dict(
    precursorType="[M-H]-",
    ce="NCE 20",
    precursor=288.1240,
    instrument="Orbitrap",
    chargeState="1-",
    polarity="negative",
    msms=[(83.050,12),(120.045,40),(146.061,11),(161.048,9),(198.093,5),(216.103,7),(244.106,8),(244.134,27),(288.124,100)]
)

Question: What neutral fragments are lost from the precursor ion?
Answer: CO2 (carbon dioxide) to 244.134
Question: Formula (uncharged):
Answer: C16H19NO4
Question: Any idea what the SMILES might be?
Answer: CCOC1CC2(C1)CC2NC(=O)c1cccc(C(=O)O)c1
